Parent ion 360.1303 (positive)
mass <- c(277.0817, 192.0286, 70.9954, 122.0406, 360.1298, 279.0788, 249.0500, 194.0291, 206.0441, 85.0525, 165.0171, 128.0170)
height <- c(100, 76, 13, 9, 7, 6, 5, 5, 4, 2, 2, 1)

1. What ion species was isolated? [M+H]+
2. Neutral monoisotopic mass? 359.1216
3. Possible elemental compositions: C17H18FN5OS (+3.9 ppm), C13H21N5O5S (-9.2 ppm), C18H21ClF3NO (-9.3 ppm); 81 CHNOPSFCl formulas within 10 ppm
4. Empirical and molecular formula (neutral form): C17H18FN5OS
5. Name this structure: 4-{[2-(2-fluorophenyl)-1,3-thiazol-4-yl]methyl}-3-(1-methyl-1H-1,2,4-triazol-5-yl)morpholine
6. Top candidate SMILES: Cn1ncnc1C1COCCN1Cc1csc(-c2ccccc2F)n1
7. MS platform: Bruker timsTOF Pro 2
8. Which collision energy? stepped 20/40/60 eV
9. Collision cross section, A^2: 177.1
